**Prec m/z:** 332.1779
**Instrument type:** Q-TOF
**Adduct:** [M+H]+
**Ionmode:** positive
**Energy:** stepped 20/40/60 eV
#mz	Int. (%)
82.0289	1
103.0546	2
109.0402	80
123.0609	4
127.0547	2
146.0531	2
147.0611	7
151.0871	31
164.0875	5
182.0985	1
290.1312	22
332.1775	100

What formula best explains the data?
C18H22FN3O2
Functional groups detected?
amide; alcohol; benzene ring; pyrrolidine; pyrazole; aryl fluoride
Which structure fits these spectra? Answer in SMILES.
Cc1c(C(=O)N2CC(O)CC2c2cccc(F)c2)cnn1C(C)C
Title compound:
5-(3-fluorophenyl)-1-[5-methyl-1-(propan-2-yl)-1H-pyrazole-4-carbonyl]pyrrolidin-3-ol
